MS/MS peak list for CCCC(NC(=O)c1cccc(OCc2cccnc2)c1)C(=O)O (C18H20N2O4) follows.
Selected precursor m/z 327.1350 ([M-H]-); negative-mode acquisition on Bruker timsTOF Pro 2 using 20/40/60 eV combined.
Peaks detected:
# over 30%
190.087 [C11H12NO2-] 204.103 [C12H14NO2-] 327.136 [C18H19N2O4-]
# 5 to 30%
92.026 [C6H4O-] 105.034 [C7H5O-] 147.033 [C8H5NO2-] 162.056 [C9H8NO2-] 176.108 [C11H14NO-] 283.145 [C17H19N2O2-]
# up to 5%
93.034 [C6H5O-] 184.077 [C12H10NO-]
CCS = 180.6
